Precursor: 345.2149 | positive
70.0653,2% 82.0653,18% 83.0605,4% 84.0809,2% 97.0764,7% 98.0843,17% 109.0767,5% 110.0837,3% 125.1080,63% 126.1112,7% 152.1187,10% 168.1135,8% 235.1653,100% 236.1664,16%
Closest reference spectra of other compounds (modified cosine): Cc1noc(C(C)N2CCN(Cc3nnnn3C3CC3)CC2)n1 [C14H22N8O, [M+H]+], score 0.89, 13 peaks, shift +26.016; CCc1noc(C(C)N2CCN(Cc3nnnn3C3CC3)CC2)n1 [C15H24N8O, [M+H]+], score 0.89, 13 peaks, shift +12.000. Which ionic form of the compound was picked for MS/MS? [M+H]+. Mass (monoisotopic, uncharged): 344.2073. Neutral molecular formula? C16H24N8O. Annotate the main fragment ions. 125.1080 C7H13N2+; 98.0843 C5H10N2+; 82.0653 C5H8N+. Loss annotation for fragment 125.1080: C9H12N6O. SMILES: CC(c1nc(C2CC2)no1)N1CCN(Cc2nnnn2C2CC2)CC1. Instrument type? Bruker timsTOF Pro 2. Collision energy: 20/40/60 eV combined. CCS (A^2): 184.6.
